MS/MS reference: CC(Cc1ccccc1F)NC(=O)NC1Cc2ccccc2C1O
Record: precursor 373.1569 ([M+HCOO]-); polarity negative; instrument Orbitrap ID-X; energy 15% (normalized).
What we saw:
strong (>30%): 44.9977
medium (5-30%): 191.0819 327.1510 373.1566
weak (<5%): 174.0554
